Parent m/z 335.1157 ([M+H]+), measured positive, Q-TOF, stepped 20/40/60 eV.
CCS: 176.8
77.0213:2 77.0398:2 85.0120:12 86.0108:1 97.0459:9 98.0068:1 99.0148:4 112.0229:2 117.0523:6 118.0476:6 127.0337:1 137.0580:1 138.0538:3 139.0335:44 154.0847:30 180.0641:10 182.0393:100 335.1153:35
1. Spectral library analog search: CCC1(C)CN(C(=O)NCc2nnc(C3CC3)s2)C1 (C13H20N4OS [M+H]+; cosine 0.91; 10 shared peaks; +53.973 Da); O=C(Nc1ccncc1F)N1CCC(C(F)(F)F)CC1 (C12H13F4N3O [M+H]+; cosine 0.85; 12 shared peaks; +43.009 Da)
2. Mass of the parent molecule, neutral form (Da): 334.1075
3. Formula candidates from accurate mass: C13H17F3N4OS (+2.7 ppm), C12H19ClF4N2O2 (+3.9 ppm), C10H24ClFN4OS2 (+6.0 ppm), C23H14N2O (-6.6 ppm); 79 CHNOPSFCl formulas within 10 ppm
4. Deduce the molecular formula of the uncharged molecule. C13H17F3N4OS
5. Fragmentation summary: 180.0641 C7H9F3NO+, 154.0847 C6H11F3N+, 118.0476 C5H6F2N+
6. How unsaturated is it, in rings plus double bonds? 6
7. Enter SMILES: O=C(NCc1nnc(C2CC2)s1)N1CCC(C(F)(F)F)CC1
8. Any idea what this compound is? N-[(5-cyclopropyl-1,3,4-thiadiazol-2-yl)methyl]-4-(trifluoromethyl)piperidine-1-carboxamide
